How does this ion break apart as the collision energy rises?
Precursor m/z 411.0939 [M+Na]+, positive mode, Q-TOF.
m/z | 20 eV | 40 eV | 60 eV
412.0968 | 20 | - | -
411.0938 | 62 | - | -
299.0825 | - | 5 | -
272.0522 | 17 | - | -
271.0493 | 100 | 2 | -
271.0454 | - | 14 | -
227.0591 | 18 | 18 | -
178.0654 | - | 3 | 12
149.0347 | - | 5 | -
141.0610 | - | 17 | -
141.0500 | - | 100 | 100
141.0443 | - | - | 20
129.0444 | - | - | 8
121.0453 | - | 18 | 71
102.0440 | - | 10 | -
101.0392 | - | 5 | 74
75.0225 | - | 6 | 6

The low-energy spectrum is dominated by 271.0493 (C12H9FN2NaO3+), the high-energy spectrum by 141.0500 (C8H7F2+).
Question: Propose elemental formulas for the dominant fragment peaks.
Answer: 271.0493 C12H9FN2NaO3+; 227.0591 C11H9FN2NaO+; 141.0500 C8H7F2+; 121.0453 C8H6F+
Question: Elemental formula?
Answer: C20H15F3N2O3
Question: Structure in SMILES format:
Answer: Cc1cc(=O)c(C(=O)OC(C)c2c(F)cccc2F)nn1-c1ccccc1F
